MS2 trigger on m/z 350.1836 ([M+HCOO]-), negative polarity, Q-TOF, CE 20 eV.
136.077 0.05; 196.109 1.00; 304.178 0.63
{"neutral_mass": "305.1852", "candidate_formulas": "C15H23N5O2 (+0.7 ppm), C10H23F4N5O (+5.0 ppm), C14H27NO6 (+5.1 ppm), C14H28ClN3O2 (-5.3 ppm); 10 CHNOPSFCl formulas within 10 ppm", "formula": "C15H23N5O2", "fragments": "304.178 C15H22N5O2-, 196.109 C9H14N3O2-, 136.077 C8H10NO-", "rdbe": "7", "groups": "urea; pyrazole", "name": "1-[1-(3,5-dimethyl-1,2-oxazol-4-yl)propyl]-3-[(3,5-dimethyl-1H-pyrazol-4-yl)methyl]urea", "smiles": "CCC(NC(=O)NCc1c(C)n[nH]c1C)c1c(C)noc1C"}
